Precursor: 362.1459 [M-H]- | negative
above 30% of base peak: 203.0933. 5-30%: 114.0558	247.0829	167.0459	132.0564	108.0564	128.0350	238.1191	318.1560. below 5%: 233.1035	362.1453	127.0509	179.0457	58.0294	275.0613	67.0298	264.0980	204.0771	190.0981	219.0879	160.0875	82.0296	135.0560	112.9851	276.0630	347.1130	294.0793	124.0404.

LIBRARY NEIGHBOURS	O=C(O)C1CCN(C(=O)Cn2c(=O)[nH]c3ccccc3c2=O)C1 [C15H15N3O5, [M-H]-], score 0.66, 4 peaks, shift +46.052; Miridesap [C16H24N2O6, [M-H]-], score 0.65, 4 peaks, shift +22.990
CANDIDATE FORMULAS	C11H22ClN9O3 (-0.7 ppm), C13H27F2NO6S (+1.3 ppm), C16H21N5O5 (-3.0 ppm); 33 CHNOPSFCl formulas within 5 ppm
FORMULA	C16H21N5O5
FRAGMENTS	247.0829 C11H11N4O3-, 203.0933 C10H11N4O-, 114.0558 C5H8NO2-
NAME	Pglu-his-pro
SMILES	O=C1CCC(C(=O)NC(Cc2cnc[nH]2)C(=O)N2CCCC2C(=O)O)N1
INSTRUMENT	Orbitrap ID-X
COLLISION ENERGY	30% (normalized)
